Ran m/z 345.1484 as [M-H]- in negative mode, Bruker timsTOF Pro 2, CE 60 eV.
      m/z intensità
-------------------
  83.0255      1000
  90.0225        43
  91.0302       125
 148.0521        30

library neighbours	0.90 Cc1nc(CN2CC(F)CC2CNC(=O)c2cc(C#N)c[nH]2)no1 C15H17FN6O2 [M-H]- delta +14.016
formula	C16H19FN6O2
fragments	91.0302 C5H3N2-; 83.0255 C3H3N2O-
rdbe	10
smiles	Cc1nc(CN2CC(F)CC2CN(C)C(=O)c2cc(C#N)c[nH]2)no1
